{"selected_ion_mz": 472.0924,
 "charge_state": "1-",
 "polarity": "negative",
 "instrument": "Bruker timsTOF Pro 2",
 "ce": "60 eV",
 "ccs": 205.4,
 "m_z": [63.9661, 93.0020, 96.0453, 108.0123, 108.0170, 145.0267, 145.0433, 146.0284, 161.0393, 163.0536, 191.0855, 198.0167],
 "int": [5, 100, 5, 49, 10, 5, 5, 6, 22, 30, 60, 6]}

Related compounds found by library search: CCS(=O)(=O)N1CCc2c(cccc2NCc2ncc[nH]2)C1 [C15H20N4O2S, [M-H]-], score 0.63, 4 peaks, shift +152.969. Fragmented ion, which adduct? [M+HCOO]-. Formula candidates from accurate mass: C16H21ClF3N3O3S (-0.5 ppm), C21H18ClF4NO2 (-4.7 ppm), C15H17N5O10 (-7.8 ppm), C13H18ClF3N7O2P (+9.8 ppm); 253 CHNOPSFCl formulas within 10 ppm. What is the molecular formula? C16H21ClF3N3O3S. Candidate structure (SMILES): c1c(C(F)(F)F)ccc(CNC(=O)NC2CCN(S(=O)(=O)CC)CC2)c1Cl.
